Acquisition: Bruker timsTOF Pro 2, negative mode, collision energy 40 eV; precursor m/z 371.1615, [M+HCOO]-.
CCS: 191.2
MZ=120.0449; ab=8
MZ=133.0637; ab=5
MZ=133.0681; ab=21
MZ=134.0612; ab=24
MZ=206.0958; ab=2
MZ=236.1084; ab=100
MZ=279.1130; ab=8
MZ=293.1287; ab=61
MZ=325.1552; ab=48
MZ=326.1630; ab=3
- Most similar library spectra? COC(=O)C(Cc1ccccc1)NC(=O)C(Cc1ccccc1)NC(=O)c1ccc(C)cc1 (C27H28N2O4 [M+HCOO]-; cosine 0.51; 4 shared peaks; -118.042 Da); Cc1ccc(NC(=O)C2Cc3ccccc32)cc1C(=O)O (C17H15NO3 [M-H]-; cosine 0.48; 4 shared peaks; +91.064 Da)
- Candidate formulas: C19H22N2O3 (+0.8 ppm), C17H24F2N2S (+1.4 ppm), C15H26F3O2P (+3.2 ppm), C14H28FO5P (-7.8 ppm); 41 CHNOPSFCl formulas within 10 ppm
- Molecular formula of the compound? C19H22N2O3
- Looking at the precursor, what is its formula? C20H23N2O5-
- Give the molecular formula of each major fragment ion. 325.1552 C19H21N2O3-, 293.1287 C18H17N2O2-, 236.1084 C16H14NO-
- Hydrogen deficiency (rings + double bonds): 10
- Propose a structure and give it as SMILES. N(C(=O)c1cccc(C(=O)NC)c1)C(C)(COC)c1ccccc1
- Known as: N1-(1-methoxy-2-phenylpropan-2-yl)-N3-methylbenzene-1,3-dicarboxamide
